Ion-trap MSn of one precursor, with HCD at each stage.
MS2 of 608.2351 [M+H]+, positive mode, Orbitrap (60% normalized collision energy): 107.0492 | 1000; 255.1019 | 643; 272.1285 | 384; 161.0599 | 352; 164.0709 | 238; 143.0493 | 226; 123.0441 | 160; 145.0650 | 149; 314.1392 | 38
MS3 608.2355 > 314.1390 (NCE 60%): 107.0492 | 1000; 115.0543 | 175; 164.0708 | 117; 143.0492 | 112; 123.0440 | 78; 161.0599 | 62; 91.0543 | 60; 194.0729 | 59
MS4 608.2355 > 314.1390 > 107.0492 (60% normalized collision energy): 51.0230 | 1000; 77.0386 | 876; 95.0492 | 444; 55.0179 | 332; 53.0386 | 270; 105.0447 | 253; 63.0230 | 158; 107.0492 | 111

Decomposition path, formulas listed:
C29H38NO13+ -(C11H18O9)-> C18H20NO4+ -(C11H13NO3)-> C7H7O+
Question: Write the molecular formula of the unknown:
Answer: C29H37NO13
Question: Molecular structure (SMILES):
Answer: CC(=O)N1CCc2ccc(O)c(OC3OC(COC4OCC(O)(CO)C4O)C(O)C(O)C3O)c2C1Cc1ccc(O)cc1
